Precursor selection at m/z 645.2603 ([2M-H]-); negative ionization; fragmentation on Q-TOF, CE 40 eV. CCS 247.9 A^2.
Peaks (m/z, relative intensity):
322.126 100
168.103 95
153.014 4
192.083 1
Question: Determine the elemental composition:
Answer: C17H19F2NO3
Question: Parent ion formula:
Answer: C34H37F4N2O6-
Question: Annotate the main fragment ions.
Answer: 322.126 C17H18F2NO3-, 168.103 C9H14NO2-
Question: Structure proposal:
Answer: C(C(=O)N1C(C(=O)O)CC2CCCCC21)c1cc(F)ccc1F
